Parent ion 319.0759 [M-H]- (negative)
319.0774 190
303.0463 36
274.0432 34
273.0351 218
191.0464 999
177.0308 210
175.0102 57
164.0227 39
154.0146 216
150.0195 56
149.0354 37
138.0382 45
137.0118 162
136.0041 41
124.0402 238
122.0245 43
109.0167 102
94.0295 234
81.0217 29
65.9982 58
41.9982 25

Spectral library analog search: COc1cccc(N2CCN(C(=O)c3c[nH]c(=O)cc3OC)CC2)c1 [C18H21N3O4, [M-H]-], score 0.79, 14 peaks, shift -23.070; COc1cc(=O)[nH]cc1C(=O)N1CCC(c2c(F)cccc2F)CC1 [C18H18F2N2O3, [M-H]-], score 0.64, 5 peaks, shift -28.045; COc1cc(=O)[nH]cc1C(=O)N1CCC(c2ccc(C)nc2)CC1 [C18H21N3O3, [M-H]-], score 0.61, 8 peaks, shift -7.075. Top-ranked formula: C15H16N2O4S. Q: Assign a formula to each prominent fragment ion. 191.0464 C9H7N2O3-, 124.0402 C6H6NO2-, 94.0295 C5H4NO-. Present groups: amide, methoxy, pyridine, morpholine, thiophene. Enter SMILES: COc1cc(=O)[nH]cc1C(=O)N1CCOC(c2ccsc2)C1. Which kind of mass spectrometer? Orbitrap ID-X. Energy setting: NCE 45.
